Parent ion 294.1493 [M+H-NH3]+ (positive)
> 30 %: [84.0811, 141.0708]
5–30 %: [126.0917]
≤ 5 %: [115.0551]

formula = C19H22N2O2
precursor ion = C19H20NO2+
fragments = 141.0708 C11H9+, 126.0917 C7H12NO+, 84.0811 C5H10N+
diagnostic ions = 84.0811 = tetrahydropyridinium (piperidine type)
rdbe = 10
smiles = c1cccc2c(CC(=O)N3CCCCC3CC(N)=O)cccc12
name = 2-{1-[2-(naphthalen-1-yl)acetyl]piperidin-2-yl}acetamide
instrument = Bruker timsTOF Pro 2
collision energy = 40 eV
ccs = 164.6
